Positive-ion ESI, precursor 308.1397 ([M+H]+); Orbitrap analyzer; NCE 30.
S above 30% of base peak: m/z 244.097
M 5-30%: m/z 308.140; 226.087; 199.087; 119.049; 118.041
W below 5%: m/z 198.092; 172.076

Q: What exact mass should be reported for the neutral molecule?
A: 307.1321
Q: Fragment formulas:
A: 226.087 C14H12NO2+; 199.087 C12H11N2O+; 198.092 C13H12NO+; 119.049 C8H7O+; 118.041 C8H6O+
Q: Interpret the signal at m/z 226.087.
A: C14H12NO2+
Q: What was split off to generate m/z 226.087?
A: C4H6N2
Q: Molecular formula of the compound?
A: C18H17N3O2
Q: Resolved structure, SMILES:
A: Cc1ccc(OCc2cccc(C(=O)N3CC(C#N)C3)c2)cn1
